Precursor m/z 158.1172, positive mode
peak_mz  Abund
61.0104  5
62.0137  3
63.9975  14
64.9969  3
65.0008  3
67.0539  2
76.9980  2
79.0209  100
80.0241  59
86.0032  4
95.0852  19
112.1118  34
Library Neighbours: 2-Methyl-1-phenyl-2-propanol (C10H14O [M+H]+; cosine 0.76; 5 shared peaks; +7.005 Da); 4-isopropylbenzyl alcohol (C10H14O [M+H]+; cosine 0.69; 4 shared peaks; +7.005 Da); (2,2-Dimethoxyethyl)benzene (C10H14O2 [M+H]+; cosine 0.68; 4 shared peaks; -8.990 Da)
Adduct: [M+H]+
Candidate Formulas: C8H15NO2 (-2.3 ppm)
Formula: C8H15NO2
Instrument: Orbitrap ID-X
Collision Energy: 30% (normalized)
